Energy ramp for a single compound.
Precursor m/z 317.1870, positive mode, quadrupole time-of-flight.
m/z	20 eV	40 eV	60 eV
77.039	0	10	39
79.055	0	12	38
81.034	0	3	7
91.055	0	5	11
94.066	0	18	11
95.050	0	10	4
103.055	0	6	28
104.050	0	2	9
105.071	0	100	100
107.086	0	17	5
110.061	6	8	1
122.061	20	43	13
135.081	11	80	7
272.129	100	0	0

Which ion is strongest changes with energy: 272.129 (C16H18NO3+) at the low end, 105.071 (C8H9+) at the high end.
1. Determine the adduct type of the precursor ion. [M+H]+
2. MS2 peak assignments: 272.129 C16H18NO3+; 135.081 C9H11O+; 122.061 C7H8NO+; 107.086 C8H11+; 105.071 C8H9+; 103.055 C8H7+; 94.066 C6H8N+; 91.055 C7H7+
3. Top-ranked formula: C18H24N2O3
4. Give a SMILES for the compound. Cc1cc(C)cc(OCC(=O)NCC(c2ccco2)N(C)C)c1
